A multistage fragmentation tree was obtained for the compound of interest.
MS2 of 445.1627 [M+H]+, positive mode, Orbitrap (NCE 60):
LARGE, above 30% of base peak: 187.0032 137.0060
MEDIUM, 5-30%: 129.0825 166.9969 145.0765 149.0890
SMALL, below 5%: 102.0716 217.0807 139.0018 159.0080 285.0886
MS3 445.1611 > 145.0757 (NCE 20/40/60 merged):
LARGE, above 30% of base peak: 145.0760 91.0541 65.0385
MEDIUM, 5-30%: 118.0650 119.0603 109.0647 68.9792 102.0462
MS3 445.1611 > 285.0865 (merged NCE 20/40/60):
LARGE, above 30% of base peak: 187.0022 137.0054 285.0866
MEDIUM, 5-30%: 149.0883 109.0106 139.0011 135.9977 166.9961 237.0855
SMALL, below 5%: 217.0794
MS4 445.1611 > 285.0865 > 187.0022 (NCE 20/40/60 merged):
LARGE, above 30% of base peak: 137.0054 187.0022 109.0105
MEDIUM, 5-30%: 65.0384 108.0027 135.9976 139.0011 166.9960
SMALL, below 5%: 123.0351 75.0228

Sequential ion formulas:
C21H23F2N6OS+ -(C8H8N4)-> C13H15F2N2OS+ -(C5H10N2)-> C8H5F2OS+
FORMULA: C21H22F2N6OS
SMILES: Cc1ccc(-n2nnnc2CN2CCN(C(=O)c3ccccc3SC(F)F)CC2)cc1
